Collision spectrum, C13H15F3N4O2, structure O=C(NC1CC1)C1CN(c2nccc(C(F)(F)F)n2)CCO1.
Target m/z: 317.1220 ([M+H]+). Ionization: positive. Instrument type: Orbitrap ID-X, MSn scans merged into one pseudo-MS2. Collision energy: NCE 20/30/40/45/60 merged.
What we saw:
LESS ABUNDANT, 5-30%: 58.065 [C3H8N+], 129.026 [C5H3F2N2+], 144.056 [C8H6N3+], 204.074 [C8H9F3N3+], 214.059 [C9H7F3N3+] | ABUNDANT, >30%: 176.043 [C6H5F3N3+], 232.069 [C9H9F3N3O+], 317.122 [C13H16F3N4O2+]
